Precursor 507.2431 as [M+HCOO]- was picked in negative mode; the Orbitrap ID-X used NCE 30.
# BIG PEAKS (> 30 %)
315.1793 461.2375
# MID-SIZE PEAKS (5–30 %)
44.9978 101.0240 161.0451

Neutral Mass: 462.2465
Neutral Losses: CH2O2 (formic acid from the adduct) to 461.2375
Formula: C22H38O10
Rdbe: 4
Class: Lipids and lipid-like molecules > Prenol lipids
Smiles: OC1C(C)OC(OCC2OC(OCC3CCC4CC3C4(C)C)C(O)C(O)C2O)C(O)C1O
